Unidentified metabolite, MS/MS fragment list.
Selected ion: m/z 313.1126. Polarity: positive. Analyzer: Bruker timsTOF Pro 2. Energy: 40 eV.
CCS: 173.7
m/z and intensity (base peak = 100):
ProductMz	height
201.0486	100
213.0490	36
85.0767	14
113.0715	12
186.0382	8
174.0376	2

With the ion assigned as [M+H]+, the free molecule has mass 313.1126 - 1.0073 = 312.1053.
50 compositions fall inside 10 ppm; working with C16H16N4OS (+2.7 ppm; RDBE 11).
Assign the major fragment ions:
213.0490 C12H9N2S+, loss of C4H8N2O
201.0486 C11H9N2S+, loss of C5H8N2O
113.0715 C5H9N2O+, loss of C11H8N2S
85.0767 C4H9N2+, loss of C12H8N2OS
Note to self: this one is s1ccn2c(CN3CCNC(=O)C3)c(-c3ccccc3)nc12, C16H16N4OS.
